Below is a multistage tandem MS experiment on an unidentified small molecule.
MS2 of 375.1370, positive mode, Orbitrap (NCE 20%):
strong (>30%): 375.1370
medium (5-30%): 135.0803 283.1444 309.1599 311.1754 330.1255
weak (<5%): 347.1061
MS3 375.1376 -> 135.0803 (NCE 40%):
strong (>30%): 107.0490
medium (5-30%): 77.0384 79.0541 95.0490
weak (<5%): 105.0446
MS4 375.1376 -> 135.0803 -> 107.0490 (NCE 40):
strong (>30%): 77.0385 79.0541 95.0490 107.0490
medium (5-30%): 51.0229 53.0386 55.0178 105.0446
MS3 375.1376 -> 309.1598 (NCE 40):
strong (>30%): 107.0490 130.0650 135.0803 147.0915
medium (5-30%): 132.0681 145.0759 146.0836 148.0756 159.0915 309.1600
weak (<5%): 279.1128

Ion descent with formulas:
C19H23N2O4S+ -(C10H12N2O3S)-> C9H11O+ -(C2H4)-> C7H7O+
C19H23N2O4S+ -(H2O2S)-> C19H21N2O2+
1. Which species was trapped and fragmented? [M+H]+
2. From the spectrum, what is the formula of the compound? C19H22N2O4S
3. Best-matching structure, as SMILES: CCOc1ccc(CC(=O)Nc2ccc(N3CCCS3(=O)=O)cc2)cc1
